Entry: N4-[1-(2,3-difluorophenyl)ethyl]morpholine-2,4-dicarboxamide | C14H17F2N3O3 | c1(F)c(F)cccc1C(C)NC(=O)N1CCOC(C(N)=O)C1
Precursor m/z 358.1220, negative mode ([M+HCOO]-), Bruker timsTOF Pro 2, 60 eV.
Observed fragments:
ABUNDANT, above 30% of base peak: [129.0670	74.0246]
LESS ABUNDANT, 5-30%: [154.0624	139.0367	111.0566	95.0241	93.0146	86.0614	86.0260	72.0089]
LOW ABUNDANCE, below 5%: [174.0335	169.0148	162.0326	113.0211	111.0255]
Ion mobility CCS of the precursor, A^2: 178.5
